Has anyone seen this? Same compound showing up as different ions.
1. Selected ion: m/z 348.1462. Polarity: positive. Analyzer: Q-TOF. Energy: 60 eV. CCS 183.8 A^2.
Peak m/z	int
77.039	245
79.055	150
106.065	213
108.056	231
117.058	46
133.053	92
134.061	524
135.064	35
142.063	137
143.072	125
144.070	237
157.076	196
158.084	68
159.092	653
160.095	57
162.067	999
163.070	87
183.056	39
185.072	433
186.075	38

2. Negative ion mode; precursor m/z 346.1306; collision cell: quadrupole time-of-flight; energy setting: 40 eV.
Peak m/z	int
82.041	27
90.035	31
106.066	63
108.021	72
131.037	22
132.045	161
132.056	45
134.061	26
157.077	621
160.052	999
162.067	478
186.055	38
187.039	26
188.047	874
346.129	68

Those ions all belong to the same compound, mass 347.1389 from 348.1462 as [M+H]+; 347.1379 from 346.1306 as [M-H]-.
Formula: C19H17N5O2
Fragment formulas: from the [M+H]+ precursor, 185.072 C11H9N2O+; 162.067 C8H8N3O+; 159.092 C10H11N2+; 144.070 C9H8N2+; 77.039 C6H5+
What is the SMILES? Cc1[nH]c2ccnn2c(=O)c1CC(=O)Nc1ccc(C)c2ncccc12
